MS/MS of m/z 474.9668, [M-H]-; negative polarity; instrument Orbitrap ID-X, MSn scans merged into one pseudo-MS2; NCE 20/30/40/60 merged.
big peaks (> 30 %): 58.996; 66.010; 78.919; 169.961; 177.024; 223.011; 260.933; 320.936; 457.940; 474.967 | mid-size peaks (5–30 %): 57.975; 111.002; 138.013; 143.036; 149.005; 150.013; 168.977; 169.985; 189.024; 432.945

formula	C14H17BrN6O2S3
smiles	NC(N)=Nc1nc(CSCCN=CNS(=O)(=O)c2ccc(Br)cc2)cs1
name	Ebrotidine
